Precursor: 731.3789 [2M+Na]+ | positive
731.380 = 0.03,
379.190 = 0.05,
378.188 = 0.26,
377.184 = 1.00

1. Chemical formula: C21H26N2O3
2. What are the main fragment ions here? 377.184 C21H26N2NaO3+
3. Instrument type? Bruker timsTOF Pro 2
4. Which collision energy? 20 eV
5. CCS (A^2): 268.3
